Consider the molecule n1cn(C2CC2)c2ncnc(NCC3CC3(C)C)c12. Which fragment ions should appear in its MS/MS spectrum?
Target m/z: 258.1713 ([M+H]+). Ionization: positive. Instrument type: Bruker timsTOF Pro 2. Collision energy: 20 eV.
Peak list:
83.086/9[C6H11+] 176.094/76[C8H10N5+] 188.094/100[C9H10N5+] 258.172/71[C14H20N5+]
CCS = 162.9
